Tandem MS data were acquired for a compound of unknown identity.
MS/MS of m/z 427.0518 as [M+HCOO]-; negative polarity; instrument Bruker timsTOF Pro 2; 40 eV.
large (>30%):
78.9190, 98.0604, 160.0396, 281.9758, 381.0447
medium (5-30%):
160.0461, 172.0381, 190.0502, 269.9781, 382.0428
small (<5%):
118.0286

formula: C16H19BrN2O4
smiles: CC1CC1C(=O)NCCC(=O)NCc1cc(Br)c2c(c1)OCO2
